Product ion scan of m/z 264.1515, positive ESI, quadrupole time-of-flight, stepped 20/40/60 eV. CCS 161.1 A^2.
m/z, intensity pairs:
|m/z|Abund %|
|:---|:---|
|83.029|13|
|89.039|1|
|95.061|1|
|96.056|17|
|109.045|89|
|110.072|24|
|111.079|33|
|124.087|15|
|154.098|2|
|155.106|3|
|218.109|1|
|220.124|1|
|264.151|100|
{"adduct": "[M+H]+", "neutral_mass": "263.1434", "precursor_ion": "C14H19FN3O+", "formula": "C14H18FN3O", "rdbe": "7", "groups": "alcohol; aniline nitrogen; benzene ring; pyrazole; aryl fluoride", "smiles": "Cc1nn(CCO)c(NCc2ccc(F)cc2)c1C", "name": "2-(5-{[(4-fluorophenyl)methyl]amino}-3,4-dimethyl-1H-pyrazol-1-yl)ethan-1-ol"}
